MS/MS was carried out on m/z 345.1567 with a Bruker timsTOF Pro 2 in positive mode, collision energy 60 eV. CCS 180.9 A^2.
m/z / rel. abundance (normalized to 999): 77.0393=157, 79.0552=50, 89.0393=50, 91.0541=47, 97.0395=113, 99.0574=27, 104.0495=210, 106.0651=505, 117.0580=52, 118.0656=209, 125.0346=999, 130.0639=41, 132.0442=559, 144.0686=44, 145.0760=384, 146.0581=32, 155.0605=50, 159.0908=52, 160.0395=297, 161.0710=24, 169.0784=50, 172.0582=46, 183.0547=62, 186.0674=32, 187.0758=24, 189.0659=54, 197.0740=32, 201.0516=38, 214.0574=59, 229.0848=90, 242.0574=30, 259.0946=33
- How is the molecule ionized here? [M+H]+
- Chemical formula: C17H20N4O4
- What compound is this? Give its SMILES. Cc1ccc(NC(=O)c2c[nH]c(=O)n2C)cc1C(=O)N1CCOCC1
